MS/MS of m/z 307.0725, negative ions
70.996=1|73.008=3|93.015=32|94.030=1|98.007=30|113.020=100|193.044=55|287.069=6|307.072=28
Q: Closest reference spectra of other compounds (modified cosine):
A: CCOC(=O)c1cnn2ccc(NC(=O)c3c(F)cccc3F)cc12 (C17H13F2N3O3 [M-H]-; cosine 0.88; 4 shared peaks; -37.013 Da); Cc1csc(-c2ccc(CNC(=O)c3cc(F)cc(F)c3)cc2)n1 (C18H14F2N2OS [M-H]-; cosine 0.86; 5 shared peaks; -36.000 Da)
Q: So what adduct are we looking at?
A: [M-H]-
Q: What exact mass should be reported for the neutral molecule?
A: 308.0795
Q: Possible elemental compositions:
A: C7H16ClF3N6S (0.0 ppm), C15H14F2N2OS (+0.9 ppm), C8H11F3N8S (+5.9 ppm), C9H14ClF5N4 (-9.5 ppm); 66 CHNOPSFCl formulas within 10 ppm
Q: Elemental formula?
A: C15H14F2N2OS
Q: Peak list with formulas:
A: 193.044 C9H9N2OS-, 113.020 C6H3F2-, 93.015 C6H2F-
Q: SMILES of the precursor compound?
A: Cc1csc(C(NC(=O)c2cccc(F)c2F)C2CC2)n1
Q: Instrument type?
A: Bruker timsTOF Pro 2
Q: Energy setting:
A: 20/40/60 eV combined
Q: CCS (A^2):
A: 170.2
